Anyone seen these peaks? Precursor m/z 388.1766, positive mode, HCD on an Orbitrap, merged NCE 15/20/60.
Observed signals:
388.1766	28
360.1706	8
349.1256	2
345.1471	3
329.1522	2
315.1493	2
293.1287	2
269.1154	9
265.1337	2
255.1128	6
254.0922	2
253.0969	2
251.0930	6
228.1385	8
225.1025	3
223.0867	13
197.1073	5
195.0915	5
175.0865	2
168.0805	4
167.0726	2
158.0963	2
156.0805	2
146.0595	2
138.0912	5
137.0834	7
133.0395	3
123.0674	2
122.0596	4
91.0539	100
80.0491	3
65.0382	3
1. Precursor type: [M+H]+
2. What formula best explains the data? C22H21N5O2
3. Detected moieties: amide; methoxy; benzene ring
4. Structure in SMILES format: COc1ccc(C)cc1NC(=O)c1nnn(Cc2ccccc2)c1-n1cccc1
